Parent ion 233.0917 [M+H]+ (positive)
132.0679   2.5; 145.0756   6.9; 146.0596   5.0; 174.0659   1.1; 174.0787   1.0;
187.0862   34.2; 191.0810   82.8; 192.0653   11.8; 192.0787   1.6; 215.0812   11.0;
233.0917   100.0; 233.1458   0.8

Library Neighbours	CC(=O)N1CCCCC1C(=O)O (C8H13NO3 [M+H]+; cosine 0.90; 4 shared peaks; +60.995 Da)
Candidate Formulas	C12H12N2O3 (-1.6 ppm), C8H16F3O2P (+1.8 ppm), C7H13ClN6O (+2.1 ppm), C6H13N6O2P (+2.9 ppm), C7H12F4N2O2 (+4.0 ppm); 7 CHNOPSFCl formulas within 5 ppm
Formula	C12H12N2O3
Neutral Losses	H2O (water) to 215.0812, C2H2O (ketene) to 191.0810, CH2O2 (formic acid (or H2O + CO)) to 187.0862
Smiles	c1cc(NC(C)=O)c2ccn(CC(=O)O)c2c1
Instrument	Orbitrap ID-X
Collision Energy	NCE 20
